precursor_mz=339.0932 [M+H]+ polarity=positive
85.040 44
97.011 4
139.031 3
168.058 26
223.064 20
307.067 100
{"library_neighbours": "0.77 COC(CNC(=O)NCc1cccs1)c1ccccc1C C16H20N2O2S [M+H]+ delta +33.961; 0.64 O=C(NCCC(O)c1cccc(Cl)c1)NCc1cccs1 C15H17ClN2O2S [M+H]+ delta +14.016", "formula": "C16H19ClN2O2S", "fragments": "307.067 C15H16ClN2OS+; 223.064 C11H12ClN2O+; 168.058 C9H11ClN+; 97.011 C5H5S+; 85.040 C3H5N2O+", "neutral_losses": "CH4O (methanol) to 307.067", "groups": "methoxy, urea, benzene ring, thiophene, aryl chloride", "smiles": "COC(C)(CNC(=O)NCc1cccs1)c1cccc(Cl)c1", "instrument": "Orbitrap ID-X", "collision_energy": "NCE 15%"}
